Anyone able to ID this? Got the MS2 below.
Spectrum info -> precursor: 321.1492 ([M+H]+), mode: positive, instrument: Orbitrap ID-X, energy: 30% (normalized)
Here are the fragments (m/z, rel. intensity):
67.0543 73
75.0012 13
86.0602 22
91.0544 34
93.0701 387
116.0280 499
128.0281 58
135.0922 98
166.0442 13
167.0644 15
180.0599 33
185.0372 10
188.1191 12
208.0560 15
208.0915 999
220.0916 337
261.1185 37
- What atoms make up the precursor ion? C14H21N6OS+
- Empirical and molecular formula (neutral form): C14H20N6OS
- Equivalents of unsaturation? 8
- In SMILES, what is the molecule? COCc1cn(C2CC3CCC(C2)N3c2nc(C)ns2)nn1
